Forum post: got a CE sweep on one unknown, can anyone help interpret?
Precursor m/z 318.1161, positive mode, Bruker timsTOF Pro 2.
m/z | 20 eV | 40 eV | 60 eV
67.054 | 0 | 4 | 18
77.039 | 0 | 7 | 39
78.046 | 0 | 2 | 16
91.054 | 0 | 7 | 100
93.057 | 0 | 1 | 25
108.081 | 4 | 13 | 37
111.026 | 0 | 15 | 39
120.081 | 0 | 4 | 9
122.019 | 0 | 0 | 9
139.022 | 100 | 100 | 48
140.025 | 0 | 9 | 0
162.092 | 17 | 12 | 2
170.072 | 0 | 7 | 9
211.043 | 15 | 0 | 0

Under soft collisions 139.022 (C7H7OS+) leads; under hard collisions 91.054 (C7H7+) leads.
1. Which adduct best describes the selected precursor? [M+H]+
2. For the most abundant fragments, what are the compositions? 211.043 C10H11O3S+, 162.092 C10H12NO+, 139.022 C7H7OS+, 111.026 C6H7S+, 108.081 C7H10N+, 93.057 C6H7N+, 91.054 C7H7+, 78.046 C6H6+
3. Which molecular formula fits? C17H19NO3S
4. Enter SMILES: Cc1ccc(S(=O)(=O)CCC(=O)Nc2ccccc2C)cc1
